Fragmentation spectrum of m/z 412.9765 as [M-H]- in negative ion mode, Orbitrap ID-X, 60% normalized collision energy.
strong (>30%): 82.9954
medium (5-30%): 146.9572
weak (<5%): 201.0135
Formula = C15H14N2O4S4
Smiles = N(c1cccc(C)c1NS(=O)(=O)c1cccs1)S(=O)(=O)c1cccs1
Name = N-{2-methyl-6-[(2-thienylsulfonyl)amino]phenyl}-2-thiophenesulfonamide
